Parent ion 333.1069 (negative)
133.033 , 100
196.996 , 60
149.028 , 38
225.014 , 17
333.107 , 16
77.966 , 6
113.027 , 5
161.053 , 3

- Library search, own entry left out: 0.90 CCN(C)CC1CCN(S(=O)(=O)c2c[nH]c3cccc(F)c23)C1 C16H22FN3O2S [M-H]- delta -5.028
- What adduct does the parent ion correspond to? [M-H]-
- Candidate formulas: C16H21ClF2O3 (-1.7 ppm), C17H19FN2O2S (-2.8 ppm), C10H13F3N8O2 (+8.4 ppm); 76 CHNOPSFCl formulas within 10 ppm
- Chemical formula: C17H19FN2O2S
- Fragment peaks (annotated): 225.014 C9H6FN2O2S-, 196.996 C8H4FNO2S-, 113.027 C8H3N-, 77.966 NO2S-
- Contained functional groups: sulfonamide, benzene ring, indole, aryl fluoride
- Inferred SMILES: O=S(=O)(c1c[nH]c2cccc(F)c12)N1CC2(CCC2)C1C1CC1
- MS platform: Bruker timsTOF Pro 2
- Collision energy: 40 eV
- CCS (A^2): 170.7
